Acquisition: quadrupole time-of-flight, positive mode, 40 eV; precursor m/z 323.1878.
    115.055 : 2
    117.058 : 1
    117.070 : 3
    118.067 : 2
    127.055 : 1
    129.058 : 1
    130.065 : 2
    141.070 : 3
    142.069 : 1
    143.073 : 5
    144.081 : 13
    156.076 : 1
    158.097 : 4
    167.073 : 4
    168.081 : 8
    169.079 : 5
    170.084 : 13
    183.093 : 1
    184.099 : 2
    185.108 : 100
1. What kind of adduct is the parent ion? [M+H]+
2. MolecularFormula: C19H22N4O
3. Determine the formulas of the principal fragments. 185.108 C12H13N2+; 170.084 C11H10N2+; 168.081 C12H10N+; 167.073 C12H9N+
4. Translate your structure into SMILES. Cc1cc(C)n(-c2ccccc2CNC(=O)C2(C#N)CCCC2)n1
